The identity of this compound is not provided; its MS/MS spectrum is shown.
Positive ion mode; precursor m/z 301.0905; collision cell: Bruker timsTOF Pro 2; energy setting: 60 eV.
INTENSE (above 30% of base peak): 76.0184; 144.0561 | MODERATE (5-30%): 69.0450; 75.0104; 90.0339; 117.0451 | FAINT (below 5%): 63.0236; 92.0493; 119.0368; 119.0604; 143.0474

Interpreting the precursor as [M+H]+ gives M = 301.0905 - 1.0073, i.e. 300.0832 Da.
49 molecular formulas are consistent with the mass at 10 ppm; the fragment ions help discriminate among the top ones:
C10H8N10O2 +0.2 ppm, 100%
C15H10F2N4O +3.2 ppm, 100%
C9H12N6O6 +4.6 ppm, 100%
Peak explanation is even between C15H10F2N4O and C10H8N10O2. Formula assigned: C15H10F2N4O (+3.2 ppm, RDBE 12).
Breaking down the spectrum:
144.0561 C8H6N3+, loss of C7H5F2NO
90.0339 C6H4N+, loss of C9H7F2N3O
76.0184 C5H2N+, loss of C10H9F2N3O
69.0450 C3H5N2+, loss of C12H6F2N2O
The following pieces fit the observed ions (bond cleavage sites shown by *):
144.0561 *c1cc(-n2cccn2)ccn1
76.0184 *c1ccnc(*)c1
69.0450 *n1cccn1
Structure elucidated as O=C(Nc1ccc(F)cc1F)c1cc(-n2cccn2)ccn1; its formula is C15H10F2N4O.
